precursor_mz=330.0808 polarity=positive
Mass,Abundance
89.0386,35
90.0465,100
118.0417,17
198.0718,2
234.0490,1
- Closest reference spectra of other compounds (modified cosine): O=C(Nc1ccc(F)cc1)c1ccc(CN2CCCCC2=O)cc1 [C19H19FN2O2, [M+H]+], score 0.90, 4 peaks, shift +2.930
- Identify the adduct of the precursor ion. [M+H]+
- Formulas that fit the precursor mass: C17H13ClFN3O (+1.2 ppm), C10H21ClN3O3PS (+1.7 ppm), C13H14F2N3O3P (-1.7 ppm), C15H18ClFNO2P (-3.8 ppm), C11H18Cl2FN3O3 (+7.9 ppm); 71 CHNOPSFCl formulas within 10 ppm
- Formula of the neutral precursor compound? C17H13ClFN3O
- functional_groups: amide; benzene ring; pyrazole; aryl fluoride; aryl chloride
- Which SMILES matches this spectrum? Fc1cc(Cl)ccc1NC(=O)c1ccc(Cn2cccn2)cc1
- Which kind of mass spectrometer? Bruker timsTOF Pro 2
- Energy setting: 60 eV
- CCS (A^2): 185.8
